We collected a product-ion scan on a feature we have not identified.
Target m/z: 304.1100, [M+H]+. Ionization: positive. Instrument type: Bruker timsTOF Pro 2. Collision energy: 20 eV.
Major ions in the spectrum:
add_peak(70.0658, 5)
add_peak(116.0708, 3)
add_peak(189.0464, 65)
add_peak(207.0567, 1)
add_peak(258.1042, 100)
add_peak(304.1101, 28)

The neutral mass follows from [M+H]+ as 304.1100 - 1.0073 = 303.1027 Da.
Mass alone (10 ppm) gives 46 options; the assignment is C15H14FN3O3, error +2.7 ppm, RDBE 10.
Working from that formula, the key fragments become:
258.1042 C14H13FN3O+, loss of formic acid (or H2O + CO) (CH2O2)
189.0464 C10H6FN2O+, loss of C5H9NO2
116.0708 C5H10NO2+, loss of C10H5FN2O
70.0658 C4H8N+, loss of C11H7FN2O3; pyrrolinium (proline/pyrrolidine immonium)
Portions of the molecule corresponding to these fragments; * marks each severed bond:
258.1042 *C1CCCN1C(=O)c1cc(-c2ccc(F)cc2)[nH]n1
189.0464 *C(=O)c1cc(-c2ccc(F)cc2)[nH]n1
116.0708 *N1CCCC1C(=O)O
70.0658 *C1CCCN1*
Verdict: (2R)-1-[5-(4-fluorophenyl)-1H-pyrazole-3-carbonyl]pyrrolidine-2-carboxylic acid, formula C15H14FN3O3, SMILES O=C(O)C1CCCN1C(=O)c1cc(-c2ccc(F)cc2)[nH]n1.
